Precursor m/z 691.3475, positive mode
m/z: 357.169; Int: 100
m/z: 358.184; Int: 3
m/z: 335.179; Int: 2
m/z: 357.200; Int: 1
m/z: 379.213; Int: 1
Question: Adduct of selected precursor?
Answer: [2M+Na]+
Question: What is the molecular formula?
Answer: C20H22N4O
Question: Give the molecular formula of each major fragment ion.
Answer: 357.169 C20H22N4NaO+
Question: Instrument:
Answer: Bruker timsTOF Pro 2
Question: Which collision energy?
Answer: 40 eV
Question: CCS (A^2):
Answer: 264.2
